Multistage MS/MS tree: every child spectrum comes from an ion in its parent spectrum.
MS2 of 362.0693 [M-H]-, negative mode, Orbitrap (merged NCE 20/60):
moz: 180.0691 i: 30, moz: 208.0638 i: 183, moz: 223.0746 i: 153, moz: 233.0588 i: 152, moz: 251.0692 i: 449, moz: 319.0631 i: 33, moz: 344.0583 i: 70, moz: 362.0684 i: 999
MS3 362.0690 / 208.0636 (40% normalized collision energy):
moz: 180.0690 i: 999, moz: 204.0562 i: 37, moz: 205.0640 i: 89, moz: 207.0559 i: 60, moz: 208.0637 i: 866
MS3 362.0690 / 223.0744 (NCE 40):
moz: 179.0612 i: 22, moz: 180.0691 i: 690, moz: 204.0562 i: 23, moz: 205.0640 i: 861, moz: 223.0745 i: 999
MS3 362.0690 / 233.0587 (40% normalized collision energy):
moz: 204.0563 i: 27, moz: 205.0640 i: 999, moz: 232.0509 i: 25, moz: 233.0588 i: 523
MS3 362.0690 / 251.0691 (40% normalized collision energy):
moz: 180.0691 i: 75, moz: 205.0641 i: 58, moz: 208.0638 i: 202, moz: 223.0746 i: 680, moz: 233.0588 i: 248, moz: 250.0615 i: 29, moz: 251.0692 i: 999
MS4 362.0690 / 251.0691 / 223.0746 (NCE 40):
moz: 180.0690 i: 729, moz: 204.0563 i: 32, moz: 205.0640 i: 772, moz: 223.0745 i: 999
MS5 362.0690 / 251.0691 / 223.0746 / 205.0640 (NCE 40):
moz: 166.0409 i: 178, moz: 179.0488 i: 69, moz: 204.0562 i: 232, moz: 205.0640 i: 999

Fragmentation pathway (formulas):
C20H13ClN3O2-, minus C7H4ClO gives C13H9N3O-
C20H13ClN3O2-, minus C6H6ClO gives C14H7N3O-
C20H13ClN3O2-, minus C6H4Cl gives C14H9N3O2-, minus CO gives C13H9N3O-, minus H2O gives C13H7N3-
1. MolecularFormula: C20H14ClN3O2
2. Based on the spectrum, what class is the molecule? Benzimidazoles / Phenylbenzimidazoles
3. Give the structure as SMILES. NC(=O)c1ccc2nc(-c3ccc(Oc4ccc(Cl)cc4)cc3)[nH]c2c1
